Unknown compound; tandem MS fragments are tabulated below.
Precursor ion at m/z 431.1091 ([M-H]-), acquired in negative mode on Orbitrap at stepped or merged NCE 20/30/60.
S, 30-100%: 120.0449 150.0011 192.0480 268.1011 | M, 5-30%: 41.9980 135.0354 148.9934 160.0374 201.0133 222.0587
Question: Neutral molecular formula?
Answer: C21H24N2O4S2
Question: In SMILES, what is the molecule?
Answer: CCOC(=O)c1c(NC(=S)NC(=O)c2ccccc2)sc2c1CC(C(C)C)OC2
